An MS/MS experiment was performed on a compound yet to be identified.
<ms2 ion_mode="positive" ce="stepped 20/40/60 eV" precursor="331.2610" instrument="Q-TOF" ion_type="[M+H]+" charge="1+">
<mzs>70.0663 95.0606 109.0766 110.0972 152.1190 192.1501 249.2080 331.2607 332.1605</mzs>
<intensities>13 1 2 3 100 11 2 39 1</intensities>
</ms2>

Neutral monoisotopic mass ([M+H]+): 331.2610 - 1.0073 = 330.2537 Da
Filtering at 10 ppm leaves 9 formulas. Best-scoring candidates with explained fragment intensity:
C18H30N6 +1.6 ppm, 99%
C15H31FN6O -1.9 ppm, 90%
C17H34N2O4 +5.7 ppm, 13%
C15H34N6S -8.6 ppm, 90%
C18H35FN2S +9.8 ppm, 15%
C18H30N6 explains the most fragment signal, so it is taken as the formula (+1.6 ppm, 7 rings plus double bonds).
Here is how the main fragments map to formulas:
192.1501 C11H18N3+, loss of C7H13N3
152.1190 C8H14N3+, loss of C10H17N3
110.0972 C7H12N+, loss of C11H19N5
70.0663 C4H8N+, loss of C14H23N5
These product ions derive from CN1CCCC(CN(C)CCn2cc(C)cn2)C1c1ccnn1C, molecular formula C18H30N6.
